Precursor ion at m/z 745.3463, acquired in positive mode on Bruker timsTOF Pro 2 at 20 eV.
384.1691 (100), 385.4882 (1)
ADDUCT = [2M+Na]+
NEUTRAL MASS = 361.1790
FORMULA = C22H23N3O2
PRECURSOR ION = C44H46N6NaO4+
FRAGMENTS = 384.1691 C22H23N3NaO2+
